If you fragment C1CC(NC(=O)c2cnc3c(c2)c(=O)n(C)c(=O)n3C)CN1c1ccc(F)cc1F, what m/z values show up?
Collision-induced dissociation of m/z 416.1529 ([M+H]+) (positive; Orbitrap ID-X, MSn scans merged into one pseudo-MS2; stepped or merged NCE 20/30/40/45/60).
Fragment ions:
LARGE, 30-100% at m/z 218.0562 [C10H8N3O3+] 161.0346 [C8H5N2O2+].
MEDIUM, 5-30% at m/z 93.0447 [C5H5N2+] 78.0338 [C5H4N+] 182.0777 [C10H10F2N+] 105.0447 133.0397 416.1532 [C20H20F2N5O3+] 190.0612 [C9H8N3O2+] 140.0306 [C7H4F2N+] 162.0663 [C8H8N3O+].
SMALL, 0-5% at m/z 147.0427 [C7H5N3O+].
